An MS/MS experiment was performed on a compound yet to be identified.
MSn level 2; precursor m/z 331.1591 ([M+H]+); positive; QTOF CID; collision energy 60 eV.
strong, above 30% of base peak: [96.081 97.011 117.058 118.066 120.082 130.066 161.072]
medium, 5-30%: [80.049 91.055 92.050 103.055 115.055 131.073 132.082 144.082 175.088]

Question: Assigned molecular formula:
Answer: C17H22N4OS
Question: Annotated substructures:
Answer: tertiary amine; urea; pyridine; pyrrolidine; thiophene
Question: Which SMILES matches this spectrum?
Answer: c1cscc1CNC(=O)NCC1CCN(C)C1c1cccnc1
